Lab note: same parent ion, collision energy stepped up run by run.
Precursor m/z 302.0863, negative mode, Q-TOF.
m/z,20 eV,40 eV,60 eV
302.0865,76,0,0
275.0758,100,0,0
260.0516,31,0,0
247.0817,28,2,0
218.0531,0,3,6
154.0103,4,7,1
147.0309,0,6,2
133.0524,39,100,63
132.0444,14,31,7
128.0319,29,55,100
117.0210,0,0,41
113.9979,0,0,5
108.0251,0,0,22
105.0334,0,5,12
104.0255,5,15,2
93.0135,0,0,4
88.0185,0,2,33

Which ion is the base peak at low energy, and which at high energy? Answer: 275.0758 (C13H9F2N4O-) and 128.0319 (C6H4F2N-), respectively.
Which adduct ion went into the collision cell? [M-H]-. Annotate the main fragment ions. 275.0758 C13H9F2N4O-; 260.0516 C12H6F2N4O-; 247.0817 C12H9F2N4-; 133.0524 C6H5N4-; 132.0444 C8H6NO-; 128.0319 C6H4F2N-; 117.0210 C5HN4-; 108.0251 C6H3FN-. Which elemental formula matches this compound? C14H11F2N5O. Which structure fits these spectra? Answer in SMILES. CN(CC(=O)Nc1cc(F)cc(F)c1)c1nccnc1C#N.
